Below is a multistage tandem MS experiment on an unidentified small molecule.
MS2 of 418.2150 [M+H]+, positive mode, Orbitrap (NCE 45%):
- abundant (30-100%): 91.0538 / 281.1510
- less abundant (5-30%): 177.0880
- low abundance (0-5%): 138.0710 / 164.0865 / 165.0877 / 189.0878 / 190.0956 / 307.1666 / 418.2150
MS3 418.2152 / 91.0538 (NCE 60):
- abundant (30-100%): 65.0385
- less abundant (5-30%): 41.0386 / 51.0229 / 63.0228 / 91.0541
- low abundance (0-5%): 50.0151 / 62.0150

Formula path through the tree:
C23H25FN7+, minus C16H18FN7 gives C7H7+
formula: C23H24FN7
smiles: Cn1ncc2c(NCc3ccccc3)nc(N3CCN(c4ccc(F)cc4)CC3)nc21
